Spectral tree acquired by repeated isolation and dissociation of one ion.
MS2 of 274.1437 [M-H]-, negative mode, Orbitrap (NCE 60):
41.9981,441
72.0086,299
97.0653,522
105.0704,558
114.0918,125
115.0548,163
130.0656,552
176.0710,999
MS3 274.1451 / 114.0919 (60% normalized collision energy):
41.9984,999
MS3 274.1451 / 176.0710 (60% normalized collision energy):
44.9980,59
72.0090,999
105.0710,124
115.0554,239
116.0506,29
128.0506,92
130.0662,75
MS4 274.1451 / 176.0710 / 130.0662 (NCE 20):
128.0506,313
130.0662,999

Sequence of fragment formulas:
C16H20NO3-, minus C10H8O2 gives C6H12NO-
C16H20NO3-, minus C6H10O gives C10H10NO2-, minus CH2O2 gives C9H8N-
Deduce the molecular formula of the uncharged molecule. C16H21NO3. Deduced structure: CC(C)(C)CC(=O)N1Cc2ccccc2CC1C(=O)O.
